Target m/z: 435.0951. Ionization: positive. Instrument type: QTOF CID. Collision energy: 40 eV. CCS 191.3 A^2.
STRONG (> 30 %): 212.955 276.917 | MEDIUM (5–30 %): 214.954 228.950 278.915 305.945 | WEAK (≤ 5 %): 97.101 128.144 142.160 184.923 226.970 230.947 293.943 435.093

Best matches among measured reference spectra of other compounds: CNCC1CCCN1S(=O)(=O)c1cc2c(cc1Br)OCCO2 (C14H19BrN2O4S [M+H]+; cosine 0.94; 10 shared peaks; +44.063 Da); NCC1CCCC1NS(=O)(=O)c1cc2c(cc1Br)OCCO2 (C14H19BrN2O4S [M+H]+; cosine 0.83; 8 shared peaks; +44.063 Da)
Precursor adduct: [M+H]+
Neutral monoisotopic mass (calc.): 434.0875
Top-ranked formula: C17H27BrN2O4S
To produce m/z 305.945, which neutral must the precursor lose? C8H19N
Notes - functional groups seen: tertiary amine; sulfonamide; benzene ring; aryl bromide
Top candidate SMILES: c1(S(=O)(=O)NCC(C(CC)CC)N(C)C)cc2c(cc1Br)OCCO2
Molecule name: 7-bromo-N-[2-(dimethylamino)-3-ethylpentyl]-2,3-dihydro-1,4-benzodioxine-6-sulfonamide
